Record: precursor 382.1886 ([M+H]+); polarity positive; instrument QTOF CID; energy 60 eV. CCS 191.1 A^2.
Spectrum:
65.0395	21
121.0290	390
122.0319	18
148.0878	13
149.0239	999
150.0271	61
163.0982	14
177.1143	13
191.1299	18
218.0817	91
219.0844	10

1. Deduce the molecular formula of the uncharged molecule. C20H23N5O3
2. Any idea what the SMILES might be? Nc1nc2c(c(N3CCN(C(=O)c4ccc5c(c4)OCO5)CC3)n1)CCCC2
